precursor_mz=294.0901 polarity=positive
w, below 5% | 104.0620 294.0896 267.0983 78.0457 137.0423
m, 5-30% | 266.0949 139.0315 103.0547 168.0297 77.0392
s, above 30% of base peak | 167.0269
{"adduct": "[M+H-NH3]+", "neutral_mass": "310.1084", "formula": "C15H19ClN2O3", "precursor_ion": "C15H17ClNO3+", "fragments": "266.0949 C14H17ClNO2+, 167.0269 C9H8ClO+, 139.0315 C8H8Cl+, 103.0547 C8H7+, 77.0392 C6H5+", "neutral_losses": "CO (carbon monoxide) to 266.0949", "groups": "amide, benzene ring, morpholine, aryl chloride", "smiles": "C1CN(C(=O)c2cc(C)c(C)cc2Cl)C(C(N)=O)C(C)O1", "instrument": "Bruker timsTOF Pro 2", "collision_energy": "20/40/60 eV combined", "ccs": "161.5"}
